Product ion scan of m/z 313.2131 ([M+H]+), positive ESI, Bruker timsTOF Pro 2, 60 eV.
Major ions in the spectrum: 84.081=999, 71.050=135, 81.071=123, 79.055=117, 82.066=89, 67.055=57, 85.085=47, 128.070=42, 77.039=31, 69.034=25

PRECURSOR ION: C16H29N2O4+
FORMULA: C16H28N2O4
SMILES: C1CCOCCC1NC(=O)N1CCC(OC2CCOC2)CC1
